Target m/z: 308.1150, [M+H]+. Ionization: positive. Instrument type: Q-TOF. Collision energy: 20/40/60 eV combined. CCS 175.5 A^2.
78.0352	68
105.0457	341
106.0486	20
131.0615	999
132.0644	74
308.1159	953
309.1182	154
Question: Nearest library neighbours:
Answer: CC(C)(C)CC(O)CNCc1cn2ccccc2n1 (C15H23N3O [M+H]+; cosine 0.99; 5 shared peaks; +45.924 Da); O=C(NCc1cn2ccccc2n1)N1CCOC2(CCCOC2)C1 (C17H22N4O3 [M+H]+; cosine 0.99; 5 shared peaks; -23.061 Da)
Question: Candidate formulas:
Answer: C10H18ClF4N3O (+0.9 ppm), C16H13N5O2 (+2.6 ppm), C13H17ClF3N3 (+4.6 ppm), C11H14ClN9 (+5.4 ppm), C12H19ClFN3O3 (-7.1 ppm); 39 CHNOPSFCl formulas within 10 ppm
Question: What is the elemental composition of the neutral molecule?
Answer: C16H13N5O2
Question: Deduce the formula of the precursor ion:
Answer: C16H14N5O2+
Question: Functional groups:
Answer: nitrile; pyridine; imidazole; pyrimidine
Question: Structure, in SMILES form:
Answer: c1c(Cn2c(=O)c(C#N)cn(C3CC3)c2=O)nc2ccccn12
